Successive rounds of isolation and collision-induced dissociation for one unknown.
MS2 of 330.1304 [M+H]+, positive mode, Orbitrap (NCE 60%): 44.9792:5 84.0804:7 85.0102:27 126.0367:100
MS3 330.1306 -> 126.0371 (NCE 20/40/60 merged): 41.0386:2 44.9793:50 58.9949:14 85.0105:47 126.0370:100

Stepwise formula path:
C14H24N3O2S2+ -(C8H16N2O2S)-> C6H8NS+
{"formula": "C14H23N3O2S2", "smiles": "Cc1nc(C)c(CN2CCCC(NS(=O)(=O)C3CC3)C2)s1", "name": "N-{1-[(2,4-dimethyl-1,3-thiazol-5-yl)methyl]piperidin-3-yl}cyclopropanesulfonamide"}
